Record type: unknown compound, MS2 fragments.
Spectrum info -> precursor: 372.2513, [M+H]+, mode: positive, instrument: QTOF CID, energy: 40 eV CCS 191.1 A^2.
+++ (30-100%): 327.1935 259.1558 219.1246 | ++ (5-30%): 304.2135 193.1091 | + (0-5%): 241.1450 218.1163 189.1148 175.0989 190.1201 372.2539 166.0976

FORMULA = C19H29N7O
GROUPS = alcohol; tertiary amine; aniline nitrogen; pyrrolidine; imidazole; pyrimidine
SMILES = CN(C)CC1CC(O)CN1c1cc(NC2CC(Cn3ccnc3)C2)ncn1
